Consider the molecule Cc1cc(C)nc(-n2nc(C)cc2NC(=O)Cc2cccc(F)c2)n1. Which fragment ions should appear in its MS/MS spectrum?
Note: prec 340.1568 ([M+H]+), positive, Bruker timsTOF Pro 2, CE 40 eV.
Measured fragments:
109.046: 0.29 C7H6F+ | 123.080: 0.12 | 136.088: 0.03 | 163.100: 0.03 | 187.098: 0.04 |
204.125: 1.00 | 216.094: 0.06 C12H11FN3+
